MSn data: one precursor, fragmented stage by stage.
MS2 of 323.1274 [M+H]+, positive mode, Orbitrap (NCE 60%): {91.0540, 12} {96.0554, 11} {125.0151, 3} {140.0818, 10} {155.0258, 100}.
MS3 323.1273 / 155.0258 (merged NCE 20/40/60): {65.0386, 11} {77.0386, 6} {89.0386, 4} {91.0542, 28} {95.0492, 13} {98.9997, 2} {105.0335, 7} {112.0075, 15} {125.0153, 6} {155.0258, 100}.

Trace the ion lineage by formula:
C15H20ClN4O2+, minus C7H12N4O gives C8H8ClO+
formula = C15H19ClN4O2
smiles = COc1ccc(CNCc2nnc3n2CCOCC3)c(Cl)c1
